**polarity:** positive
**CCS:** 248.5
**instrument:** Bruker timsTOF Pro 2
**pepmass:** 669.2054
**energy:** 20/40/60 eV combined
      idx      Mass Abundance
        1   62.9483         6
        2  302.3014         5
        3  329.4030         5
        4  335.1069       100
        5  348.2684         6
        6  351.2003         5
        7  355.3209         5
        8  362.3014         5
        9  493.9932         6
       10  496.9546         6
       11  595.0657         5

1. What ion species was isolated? [2M+H]+
2. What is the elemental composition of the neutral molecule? C16H18N2O4S
